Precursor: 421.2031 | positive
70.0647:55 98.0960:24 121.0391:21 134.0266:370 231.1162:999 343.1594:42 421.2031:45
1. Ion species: [M+H]+
2. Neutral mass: 420.1944
3. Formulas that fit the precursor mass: C16H29FN6O4S (+0.8 ppm), C19H33F5S2 (+3.4 ppm), C19H28N6O3S (+3.5 ppm); 62 CHNOPSFCl formulas within 5 ppm
4. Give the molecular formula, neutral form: C19H28N6O3S
5. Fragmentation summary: 231.1162 C10H19N2O2S+, 134.0266 C4H8NO2S+, 70.0647 C4H8N+
6. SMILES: C1CCN(S(=O)(=O)N2CCC(COc3cc(-n4nc(C)cc4C)ncn3)CC2)C1
7. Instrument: Orbitrap ID-X
8. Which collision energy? stepped or merged NCE 15/20/60
